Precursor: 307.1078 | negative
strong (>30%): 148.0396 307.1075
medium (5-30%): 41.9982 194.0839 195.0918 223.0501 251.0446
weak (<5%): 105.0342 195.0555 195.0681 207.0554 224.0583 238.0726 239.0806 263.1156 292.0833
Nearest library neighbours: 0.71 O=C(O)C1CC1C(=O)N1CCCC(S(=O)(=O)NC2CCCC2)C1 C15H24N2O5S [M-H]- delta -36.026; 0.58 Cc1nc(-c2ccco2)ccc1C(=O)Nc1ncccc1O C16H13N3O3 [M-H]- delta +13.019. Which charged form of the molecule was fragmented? [M-H]-. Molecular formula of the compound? C18H16N2O3. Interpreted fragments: 195.0918 C13H11N2-; 148.0396 C8H6NO2-; 41.9982 CNO-. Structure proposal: Cc1ccc2c(c1)NC(=O)c1cc(NC(=O)C3CC3)ccc1O2. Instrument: Orbitrap ID-X, MSn scans merged into one pseudo-MS2. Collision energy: stepped or merged NCE 20/40/45/60.
